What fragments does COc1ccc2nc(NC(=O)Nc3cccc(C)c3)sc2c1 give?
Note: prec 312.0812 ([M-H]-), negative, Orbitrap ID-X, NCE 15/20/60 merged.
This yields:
HIGH (above 30% of base peak)	164.004 179.028
MID (5-30%)	57.975 312.081
